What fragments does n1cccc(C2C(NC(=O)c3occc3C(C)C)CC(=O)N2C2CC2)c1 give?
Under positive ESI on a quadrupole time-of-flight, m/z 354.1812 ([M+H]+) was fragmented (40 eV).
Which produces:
173.108 100 C11H13N2+
118.065 64 C8H8N+
201.103 44 C12H13N2O+
137.060 37 C8H9O2+
145.077 25 C9H9N2+
91.055 13 C7H7+
117.057 12 C8H7N+
120.045 8 C7H6NO+
Ion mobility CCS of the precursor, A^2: 195.2
